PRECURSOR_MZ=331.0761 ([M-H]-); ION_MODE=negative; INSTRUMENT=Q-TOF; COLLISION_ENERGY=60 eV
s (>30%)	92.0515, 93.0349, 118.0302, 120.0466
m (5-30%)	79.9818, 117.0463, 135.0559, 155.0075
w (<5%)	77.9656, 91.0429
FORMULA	C16H16N2O4S
RDBE	10
SMILES	NS(=O)(=O)c1ccc(C(=O)NC2CCOc3ccccc32)cc1
